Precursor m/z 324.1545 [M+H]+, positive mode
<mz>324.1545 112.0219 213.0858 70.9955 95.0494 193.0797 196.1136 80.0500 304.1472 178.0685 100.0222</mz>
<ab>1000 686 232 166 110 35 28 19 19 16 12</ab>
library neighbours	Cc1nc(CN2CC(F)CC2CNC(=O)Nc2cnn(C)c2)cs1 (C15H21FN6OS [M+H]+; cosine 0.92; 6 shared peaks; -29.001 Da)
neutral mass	323.1468
candidate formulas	C16H22FN3OS (+1.4 ppm), C11H17F4N7 (-2.9 ppm), C11H17N9O3 (+5.5 ppm), C21H22ClN (+9.7 ppm); 35 CHNOPSFCl formulas within 10 ppm
formula	C16H22FN3OS
fragments	213.0858 C10H14FN2S+; 193.0797 C10H13N2S+; 112.0219 C5H6NS+; 95.0494 C6H7O+
smiles	Cc1nc(CN2CC(F)CC2CNC(=O)C2=CCCC2)cs1
instrument	Bruker timsTOF Pro 2
collision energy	stepped 20/40/60 eV
ccs	175.7
